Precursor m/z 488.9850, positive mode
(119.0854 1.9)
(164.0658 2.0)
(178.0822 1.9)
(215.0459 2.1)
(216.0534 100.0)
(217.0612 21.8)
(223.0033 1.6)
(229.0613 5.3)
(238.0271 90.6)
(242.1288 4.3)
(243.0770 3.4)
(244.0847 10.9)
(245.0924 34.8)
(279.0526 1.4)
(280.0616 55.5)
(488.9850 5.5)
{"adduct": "[M+H]+", "neutral_mass": "487.9767", "formula": "C19H15Cl3N2O5S", "fragments": "245.0924 C13H13N2O3+, 238.0271 C11H9ClNO3+, 216.0534 C11H8N2O3+", "smiles": "c1(Cl)cccc(Cl)c1S(=O)(=O)N1CCN(c2ccc3oc(C(=O)O)cc3c2Cl)CC1", "name": "Vonafexor", "instrument": "Orbitrap ID-X", "collision_energy": "stepped or merged NCE 20/30/60"}
